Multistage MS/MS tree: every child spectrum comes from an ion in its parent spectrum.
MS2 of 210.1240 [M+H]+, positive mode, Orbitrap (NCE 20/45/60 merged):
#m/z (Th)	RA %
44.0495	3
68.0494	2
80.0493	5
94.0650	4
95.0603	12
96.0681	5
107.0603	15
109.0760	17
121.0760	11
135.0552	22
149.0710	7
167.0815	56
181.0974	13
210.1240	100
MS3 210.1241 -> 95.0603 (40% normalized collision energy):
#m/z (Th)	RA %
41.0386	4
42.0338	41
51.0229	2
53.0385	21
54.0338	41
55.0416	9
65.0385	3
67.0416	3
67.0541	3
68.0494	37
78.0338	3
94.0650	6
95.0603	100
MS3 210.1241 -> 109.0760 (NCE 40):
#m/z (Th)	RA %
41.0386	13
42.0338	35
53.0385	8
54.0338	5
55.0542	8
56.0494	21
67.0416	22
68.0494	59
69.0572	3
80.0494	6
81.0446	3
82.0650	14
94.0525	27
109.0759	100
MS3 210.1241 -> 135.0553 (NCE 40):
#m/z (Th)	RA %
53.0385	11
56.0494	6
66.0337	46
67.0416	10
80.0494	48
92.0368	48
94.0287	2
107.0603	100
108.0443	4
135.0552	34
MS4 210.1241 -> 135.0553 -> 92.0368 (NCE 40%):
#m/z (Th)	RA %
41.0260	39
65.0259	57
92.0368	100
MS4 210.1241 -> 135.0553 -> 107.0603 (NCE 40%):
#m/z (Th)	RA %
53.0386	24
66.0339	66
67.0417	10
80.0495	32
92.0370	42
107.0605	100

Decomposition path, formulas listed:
C10H16N3O2+ -(C5H9NO2)-> C5H7N2+
C10H16N3O2+ -(C4H7NO2)-> C6H9N2+
C10H16N3O2+ -(C3H9NO)-> C7H7N2O+ -(C2H3O)-> C5H4N2+
C10H16N3O2+ -(C3H9NO)-> C7H7N2O+ -(CO)-> C6H7N2+
Question: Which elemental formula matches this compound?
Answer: C10H15N3O2
Question: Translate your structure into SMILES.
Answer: COC(=O)C1CNCC1c1cncn1C
